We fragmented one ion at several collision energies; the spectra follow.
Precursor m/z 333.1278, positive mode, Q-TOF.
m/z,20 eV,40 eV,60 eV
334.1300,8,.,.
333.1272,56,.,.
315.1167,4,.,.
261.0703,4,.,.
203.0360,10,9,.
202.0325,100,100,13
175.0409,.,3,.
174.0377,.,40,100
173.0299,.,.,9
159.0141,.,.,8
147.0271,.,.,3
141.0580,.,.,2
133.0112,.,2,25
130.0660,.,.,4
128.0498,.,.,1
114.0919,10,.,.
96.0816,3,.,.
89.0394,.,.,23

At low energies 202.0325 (C11H8NOS+) dominates the spectrum; 174.0377 (C10H8NS+) does so at high energies.
1. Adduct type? [M+H]+
2. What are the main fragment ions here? 202.0325 C11H8NOS+; 174.0377 C10H8NS+; 114.0919 C6H12NO+; 89.0394 C7H5+
3. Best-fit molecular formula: C17H20N2O3S
4. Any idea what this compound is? 5-(hydroxymethyl)-5-methyl-1-[4-(2-methyl-1,3-thiazol-4-yl)benzoyl]pyrrolidin-3-ol
5. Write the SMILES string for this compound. Cc1nc(-c2ccc(C(=O)N3CC(O)CC3(C)CO)cc2)cs1
